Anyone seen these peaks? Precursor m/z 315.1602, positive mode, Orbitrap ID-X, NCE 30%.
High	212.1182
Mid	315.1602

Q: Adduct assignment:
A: [M+H]+
Q: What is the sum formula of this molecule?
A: C20H18N4
Q: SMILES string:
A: Cc1cc(C)n2c(Nc3ccccc3)c(-c3ccccc3)nc2n1
